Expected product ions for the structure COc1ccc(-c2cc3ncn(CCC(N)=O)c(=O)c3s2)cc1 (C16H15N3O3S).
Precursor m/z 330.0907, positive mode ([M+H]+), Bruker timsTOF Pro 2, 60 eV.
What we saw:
dominant [>30%]: [216.0355]
intermediate [5-30%]: [170.0614 244.0308 259.0537]
minor [<5%]: [72.0444 160.0761 177.0366 187.0335]
